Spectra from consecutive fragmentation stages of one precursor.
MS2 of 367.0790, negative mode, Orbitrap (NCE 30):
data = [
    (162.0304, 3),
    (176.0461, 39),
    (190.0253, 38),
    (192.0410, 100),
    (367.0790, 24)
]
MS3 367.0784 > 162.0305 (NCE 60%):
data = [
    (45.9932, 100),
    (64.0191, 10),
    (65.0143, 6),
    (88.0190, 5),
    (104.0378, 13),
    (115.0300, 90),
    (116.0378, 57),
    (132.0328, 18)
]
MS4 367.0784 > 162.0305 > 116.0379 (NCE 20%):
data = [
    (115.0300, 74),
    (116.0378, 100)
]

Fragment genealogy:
C16H11N6O5- -(C9H7N3O3)-> C7H4N3O2- -(NO2)-> C7H4N2-
1. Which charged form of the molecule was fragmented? [M-H]-
2. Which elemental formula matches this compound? C16H12N6O5
3. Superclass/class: Benzimidazoles
4. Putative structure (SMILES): O=[N+]([O-])c1ccc2nc(COCc3nc4ccc([N+](=O)[O-])cc4[nH]3)[nH]c2c1
